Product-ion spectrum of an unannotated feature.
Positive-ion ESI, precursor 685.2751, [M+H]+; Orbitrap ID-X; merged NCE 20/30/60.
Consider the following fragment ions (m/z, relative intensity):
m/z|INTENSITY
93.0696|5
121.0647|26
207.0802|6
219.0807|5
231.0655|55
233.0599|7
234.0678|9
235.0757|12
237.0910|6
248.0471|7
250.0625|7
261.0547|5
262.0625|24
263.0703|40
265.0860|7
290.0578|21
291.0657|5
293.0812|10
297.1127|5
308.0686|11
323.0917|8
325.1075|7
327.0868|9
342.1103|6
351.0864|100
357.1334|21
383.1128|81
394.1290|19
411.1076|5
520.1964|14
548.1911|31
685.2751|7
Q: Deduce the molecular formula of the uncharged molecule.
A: C38H40N2O10
Q: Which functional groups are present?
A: amide, phenol, methoxy, benzene ring
Q: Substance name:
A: C38H40N2O10
Q: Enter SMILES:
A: COc1cc(C2c3c(cc(OC)c(O)c3OC)C=C(C(=O)NCCc3ccc(O)cc3)C2C(=O)NCCc2ccc(O)cc2)cc(OC)c1O
Q: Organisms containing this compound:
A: Monascus pilosus, Litsea hypophaea
